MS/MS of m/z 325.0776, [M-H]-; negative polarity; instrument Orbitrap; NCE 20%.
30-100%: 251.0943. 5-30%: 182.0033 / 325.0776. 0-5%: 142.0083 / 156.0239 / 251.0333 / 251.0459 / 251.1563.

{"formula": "C16H14N4O2S", "smiles": "Cc1n[nH]c(SCC(=O)Nc2ccc3ccccc3c2)nc1=O"}
